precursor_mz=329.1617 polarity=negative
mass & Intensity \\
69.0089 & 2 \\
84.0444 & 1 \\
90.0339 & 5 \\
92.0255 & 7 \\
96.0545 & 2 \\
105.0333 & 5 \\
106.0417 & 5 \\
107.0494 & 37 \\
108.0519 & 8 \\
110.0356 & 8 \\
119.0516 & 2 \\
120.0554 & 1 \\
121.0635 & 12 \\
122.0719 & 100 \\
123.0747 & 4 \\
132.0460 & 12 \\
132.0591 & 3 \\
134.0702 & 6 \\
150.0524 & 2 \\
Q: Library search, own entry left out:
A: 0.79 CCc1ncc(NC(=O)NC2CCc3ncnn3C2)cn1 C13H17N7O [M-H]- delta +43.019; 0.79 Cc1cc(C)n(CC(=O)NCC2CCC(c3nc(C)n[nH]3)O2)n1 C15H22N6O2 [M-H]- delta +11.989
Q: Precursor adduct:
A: [M-H]-
Q: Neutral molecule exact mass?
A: 330.1692
Q: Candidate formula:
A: C17H22N4O3
Q: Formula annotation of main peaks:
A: 132.0460 C8H6NO-; 122.0719 C6H8N3-; 110.0356 C4H4N3O-; 107.0494 C7H7O-; 106.0417 C5H4N3-; 105.0333 C7H5O-; 92.0255 C4H2N3-
Q: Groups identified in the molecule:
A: amide; methoxy; benzene ring
Q: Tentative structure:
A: n1nc(C2OCCC2CNC(=O)c2ccc(C)cc2OC)[nH]c1C
Q: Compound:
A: 2-methoxy-4-methyl-N-{[(2S,3S)-2-(5-methyl-4H-1,2,4-triazol-3-yl)oxolan-3-yl]methyl}benzamide
Q: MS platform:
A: Bruker timsTOF Pro 2
Q: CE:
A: 60 eV
Q: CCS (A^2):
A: 192.9
